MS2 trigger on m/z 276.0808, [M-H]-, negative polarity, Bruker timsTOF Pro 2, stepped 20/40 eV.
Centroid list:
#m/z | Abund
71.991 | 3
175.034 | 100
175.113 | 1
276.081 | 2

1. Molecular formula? C13H15N3O2S
2. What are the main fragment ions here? 175.034 C9H7N2S-
3. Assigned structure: CC(CO)NC(=O)Nc1ncc(-c2ccccc2)s1
4. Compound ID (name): 3-(1-hydroxypropan-2-yl)-1-(5-phenyl-1,3-thiazol-2-yl)urea
